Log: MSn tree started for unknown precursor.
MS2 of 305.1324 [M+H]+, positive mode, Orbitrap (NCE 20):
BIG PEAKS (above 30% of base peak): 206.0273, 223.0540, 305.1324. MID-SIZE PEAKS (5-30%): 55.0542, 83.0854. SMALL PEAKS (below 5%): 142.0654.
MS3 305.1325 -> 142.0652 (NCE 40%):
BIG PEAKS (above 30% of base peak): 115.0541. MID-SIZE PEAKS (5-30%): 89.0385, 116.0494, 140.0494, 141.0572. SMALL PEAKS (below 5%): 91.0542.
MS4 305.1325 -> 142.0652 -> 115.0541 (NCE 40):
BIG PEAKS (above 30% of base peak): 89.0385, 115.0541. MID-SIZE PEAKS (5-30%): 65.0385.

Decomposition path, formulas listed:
C16H21N2O2S+ -(C6H13NO2S)-> C10H8N+ -(CHN)-> C9H7+
{"formula": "C16H20N2O2S", "smiles": "Cc1ccc2cccc(S(=O)(=O)NC(C)C3CCC3)c2n1"}
